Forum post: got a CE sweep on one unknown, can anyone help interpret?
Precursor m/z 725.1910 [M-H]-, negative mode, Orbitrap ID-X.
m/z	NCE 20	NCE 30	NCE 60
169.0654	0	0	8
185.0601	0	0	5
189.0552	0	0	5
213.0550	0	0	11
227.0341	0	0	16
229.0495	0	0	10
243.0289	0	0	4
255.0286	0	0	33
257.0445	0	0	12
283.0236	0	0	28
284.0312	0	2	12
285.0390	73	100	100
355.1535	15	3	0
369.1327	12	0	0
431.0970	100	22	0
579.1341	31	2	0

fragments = 579.1341 C26H27O15-, 431.0970 C21H19O10-, 284.0312 C15H8O6-, 283.0236 C15H7O6-, 257.0445 C14H9O5-, 255.0286 C14H7O5-
formula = C32H38O19
class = Phenylpropanoids and polyketides > Flavonoids > Flavonoid glycosides
smiles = CC1OC(Oc2cc(O)c3c(=O)c(OC4OC(CO)C(OC5OC(CO)C(O)C(O)C5O)C4O)c(-c4ccc(O)cc4)oc3c2)C(O)C(O)C1O
